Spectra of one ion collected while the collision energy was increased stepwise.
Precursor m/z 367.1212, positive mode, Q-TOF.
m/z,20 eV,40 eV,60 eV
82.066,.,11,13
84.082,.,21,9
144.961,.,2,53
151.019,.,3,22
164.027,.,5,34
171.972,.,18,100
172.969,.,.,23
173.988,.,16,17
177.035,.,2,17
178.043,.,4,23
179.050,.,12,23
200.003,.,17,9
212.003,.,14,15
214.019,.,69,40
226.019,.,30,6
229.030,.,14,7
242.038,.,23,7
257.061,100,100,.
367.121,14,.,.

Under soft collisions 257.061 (C12H15Cl2N2+) leads; under hard collisions 171.972 (C7H4Cl2N+) leads.
Which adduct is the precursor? [M+H]+
Main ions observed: 257.061 C12H15Cl2N2+; 242.038 C11H12Cl2N2+; 229.030 C10H11Cl2N2+; 226.019 C11H10Cl2N+; 214.019 C10H10Cl2N+; 212.003 C10H8Cl2N+; 200.003 C9H8Cl2N+; 179.050 C10H10ClN+
Write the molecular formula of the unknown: C16H20Cl2N6
Annotated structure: Clc1ccc(N2CCCN(Cc3nnnn3C3CC3)CC2)cc1Cl
